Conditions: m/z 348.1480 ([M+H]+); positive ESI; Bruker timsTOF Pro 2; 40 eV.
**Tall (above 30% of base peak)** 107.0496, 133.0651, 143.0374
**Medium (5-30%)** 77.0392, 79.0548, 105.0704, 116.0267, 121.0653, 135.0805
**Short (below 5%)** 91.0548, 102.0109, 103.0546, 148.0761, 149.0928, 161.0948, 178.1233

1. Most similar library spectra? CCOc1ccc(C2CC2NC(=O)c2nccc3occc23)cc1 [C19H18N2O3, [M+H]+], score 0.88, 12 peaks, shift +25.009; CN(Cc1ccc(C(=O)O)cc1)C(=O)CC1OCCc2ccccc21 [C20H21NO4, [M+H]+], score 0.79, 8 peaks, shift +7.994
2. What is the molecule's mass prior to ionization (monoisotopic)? 347.1401
3. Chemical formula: C18H22ClN3O2
4. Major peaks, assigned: 143.0374 C6H8ClN2+, 133.0651 C9H9O+, 107.0496 C7H7O+
5. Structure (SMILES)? CCOc1ccc(C2CC2NC(=O)Cn2nc(C)c(Cl)c2C)cc1
